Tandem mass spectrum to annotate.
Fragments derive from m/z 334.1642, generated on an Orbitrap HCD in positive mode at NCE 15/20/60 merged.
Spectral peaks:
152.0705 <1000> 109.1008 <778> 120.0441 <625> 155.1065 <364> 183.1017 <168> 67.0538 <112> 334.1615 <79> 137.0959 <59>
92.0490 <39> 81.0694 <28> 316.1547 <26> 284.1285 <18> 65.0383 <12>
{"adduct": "[M+H]+", "neutral_mass": "333.1576", "precursor_ion": "C18H24NO5+", "fragments": "183.1017 C10H15O3+, 155.1065 C9H15O2+, 152.0705 C8H10NO2+, 120.0441 C7H6NO+, 109.1008 C8H13+", "formula": "C18H23NO5", "rdbe": "8", "groups": "carboxylic acid; ester; amide; methoxy; benzene ring", "name": "Benzoic acid, 2-[(3-carboxy-2,2,3-trimethylcyclopentanecarbonyl)amino]-, methyl ester", "smiles": "COC(=O)c1ccccc1NC(=O)C1CCC(C)(C(=O)O)C1(C)C"}
